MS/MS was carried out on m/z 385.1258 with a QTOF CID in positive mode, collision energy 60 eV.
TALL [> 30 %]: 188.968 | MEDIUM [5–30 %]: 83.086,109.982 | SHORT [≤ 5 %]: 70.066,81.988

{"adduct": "[M+H]+", "formula": "C17H24N2O4S2", "fragments": "188.968 C6H5O3S2+, 109.982 C5H2OS+, 83.086 C6H11+, 70.066 C4H8N+", "groups": "amide; sulfone; pyrrolidine; thiophene", "smiles": "CS(=O)(=O)c1cc(C(=O)NC2CCN(C(=O)C3CCCCC3)C2)cs1"}
